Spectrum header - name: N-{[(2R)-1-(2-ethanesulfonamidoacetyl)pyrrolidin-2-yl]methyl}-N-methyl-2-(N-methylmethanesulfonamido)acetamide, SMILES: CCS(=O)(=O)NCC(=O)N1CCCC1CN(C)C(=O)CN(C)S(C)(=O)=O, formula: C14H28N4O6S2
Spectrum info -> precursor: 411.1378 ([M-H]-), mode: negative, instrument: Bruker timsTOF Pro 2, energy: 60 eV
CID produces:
strong at m/z 78.9865.
medium at m/z 63.9630 93.0019 108.0124.
weak at m/z 99.0562 170.1306 262.1215.
